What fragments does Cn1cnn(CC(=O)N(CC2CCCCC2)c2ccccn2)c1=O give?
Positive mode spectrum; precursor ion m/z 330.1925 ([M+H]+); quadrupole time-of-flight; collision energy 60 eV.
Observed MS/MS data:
s (over 30%): 78.0348 [C5H4N+] 107.0611 [C6H7N2+] 112.0512 [C4H6N3O+] 135.0561 [C7H7N2O+]. m (5 to 30%): 80.0506 [C5H6N+] 95.0610 [C5H7N2+] 121.0770 [C7H9N2+].
